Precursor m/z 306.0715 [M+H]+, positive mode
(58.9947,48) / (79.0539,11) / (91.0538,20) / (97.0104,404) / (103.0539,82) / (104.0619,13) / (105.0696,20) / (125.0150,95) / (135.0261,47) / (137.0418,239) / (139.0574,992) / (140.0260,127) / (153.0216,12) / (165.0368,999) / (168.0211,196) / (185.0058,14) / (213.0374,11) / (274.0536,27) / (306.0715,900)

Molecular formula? C16H16ClNOS
Precursor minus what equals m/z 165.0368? C7H8ClN
What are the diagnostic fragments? 125.0150 = chlorobenzyl
Structure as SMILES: Cc1ccc(Cl)cc1NC(=O)c1csc2c1CCCC2
Instrument: Orbitrap ID-X
CE: merged NCE 20/30/60
